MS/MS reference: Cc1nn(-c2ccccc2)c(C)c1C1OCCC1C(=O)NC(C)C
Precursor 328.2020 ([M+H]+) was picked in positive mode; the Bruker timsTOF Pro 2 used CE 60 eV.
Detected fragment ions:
S (> 30 %) | 77.0386 [C6H5+] / 117.0578 / 118.0651 / 130.0657 / 144.0812 / 173.1079 [C11H13N2+] / 185.1078 [C12H13N2+] / 211.1237 [C14H15N2+]
CCS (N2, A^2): 184.1
